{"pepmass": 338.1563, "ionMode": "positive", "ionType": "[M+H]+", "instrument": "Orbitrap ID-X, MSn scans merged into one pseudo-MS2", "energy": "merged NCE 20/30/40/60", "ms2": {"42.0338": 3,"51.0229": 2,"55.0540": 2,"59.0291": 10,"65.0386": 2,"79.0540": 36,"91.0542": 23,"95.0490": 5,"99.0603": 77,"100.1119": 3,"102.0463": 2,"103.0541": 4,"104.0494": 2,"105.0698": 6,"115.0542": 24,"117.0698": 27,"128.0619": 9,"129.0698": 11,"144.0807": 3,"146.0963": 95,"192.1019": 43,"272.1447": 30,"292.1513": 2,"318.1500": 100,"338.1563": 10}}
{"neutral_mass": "337.1489", "fragments": "318.1500 C18H21FNO3+, 272.1447 C17H19FNO+, 192.1019 C11H14NO2+, 146.0963 C10H12N+, 117.0698 C9H9+, 115.0542 C9H7+, 99.0603 C6H8F+, 79.0540 C6H7+", "neutral_losses": "FH (hydrogen fluoride) to 318.1500", "formula": "C18H21F2NO3", "rdbe": "8", "groups": "carboxylic acid, amide, benzene ring, pyrrolidine", "smiles": "C1CC(F)(F)CCC1C(=O)N1CCC(C(=O)O)(c2ccccc2)C1"}
